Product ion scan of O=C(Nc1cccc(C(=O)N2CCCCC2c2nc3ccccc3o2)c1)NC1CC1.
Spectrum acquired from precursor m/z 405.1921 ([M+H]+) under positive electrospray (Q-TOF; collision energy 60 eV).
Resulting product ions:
Large, over 30%	146.024
Medium, 5 to 30%	90.034	92.050	118.029	120.045
Small, up to 5%	117.058	203.083
